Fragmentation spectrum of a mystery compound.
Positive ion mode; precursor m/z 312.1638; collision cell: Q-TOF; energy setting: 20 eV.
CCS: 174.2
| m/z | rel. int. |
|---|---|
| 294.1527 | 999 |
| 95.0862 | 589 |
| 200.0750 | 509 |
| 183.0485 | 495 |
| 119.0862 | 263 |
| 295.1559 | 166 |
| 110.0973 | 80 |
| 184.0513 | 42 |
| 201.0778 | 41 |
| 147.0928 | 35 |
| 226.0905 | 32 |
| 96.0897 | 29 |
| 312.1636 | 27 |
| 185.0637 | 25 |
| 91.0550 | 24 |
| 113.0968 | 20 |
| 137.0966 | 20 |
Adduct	[M+H]+
Formula	C16H25NO3S
Groups	alcohol, sulfonamide, benzene ring
Smiles	CC(C)c1cccc(S(=O)(=O)NC2CCCC2(C)CO)c1
